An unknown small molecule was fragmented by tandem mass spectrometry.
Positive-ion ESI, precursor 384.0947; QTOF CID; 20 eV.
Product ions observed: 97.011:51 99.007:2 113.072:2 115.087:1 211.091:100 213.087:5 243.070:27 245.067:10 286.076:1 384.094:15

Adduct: [M+H]+
Formula: C17H19ClFN3O2S
Smiles: CCN(CC(=O)NCc1cccs1)CC(=O)Nc1cc(Cl)ccc1F
